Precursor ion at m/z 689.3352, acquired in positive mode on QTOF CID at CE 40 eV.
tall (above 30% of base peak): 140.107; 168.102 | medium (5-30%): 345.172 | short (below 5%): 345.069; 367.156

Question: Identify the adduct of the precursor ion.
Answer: [2M+H]+
Question: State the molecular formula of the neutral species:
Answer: C18H21FN4O2
Question: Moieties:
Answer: amide; lactam; benzene ring; pyrazole; aryl fluoride
Question: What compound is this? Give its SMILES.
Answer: CC(C)C(C(=O)Nc1ccc(-n2cccn2)c(F)c1)N1CCCC1=O
Question: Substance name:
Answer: N-[3-fluoro-4-(1H-pyrazol-1-yl)phenyl]-3-methyl-2-(2-oxopyrrolidin-1-yl)butanamide
